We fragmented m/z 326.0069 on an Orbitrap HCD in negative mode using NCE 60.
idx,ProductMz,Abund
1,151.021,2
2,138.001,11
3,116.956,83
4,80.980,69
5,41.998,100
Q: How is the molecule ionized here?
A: [M-H]-
Q: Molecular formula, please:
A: C14H14ClNO2S2
Q: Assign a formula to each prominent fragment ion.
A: 138.001 C6H4NOS-; 116.956 C4H2ClS-; 80.980 C4HS-; 41.998 CNO-
Q: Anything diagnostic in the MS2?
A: 41.998 = cyanate
Q: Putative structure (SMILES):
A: O=C(NCC1(O)CCCc2sccc21)c1ccc(Cl)s1
